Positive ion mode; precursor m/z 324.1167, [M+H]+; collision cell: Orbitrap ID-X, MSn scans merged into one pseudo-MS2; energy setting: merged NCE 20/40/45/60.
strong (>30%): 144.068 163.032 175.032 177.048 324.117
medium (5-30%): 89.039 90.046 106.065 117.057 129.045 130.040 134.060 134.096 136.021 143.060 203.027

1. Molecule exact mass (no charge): 323.1092
2. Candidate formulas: C12H16F3N3O4 (+0.4 ppm), C18H17N3OS (+0.6 ppm), C9H21Cl2F2N5O (+0.9 ppm), C7H17ClF3N7O2 (+3.1 ppm), C13H17F4N3S (+4.6 ppm); 27 CHNOPSFCl formulas within 5 ppm
3. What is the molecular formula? C18H17N3OS
4. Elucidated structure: CCc1ccc(NC(=O)CSc2ncnc3ccccc23)cc1
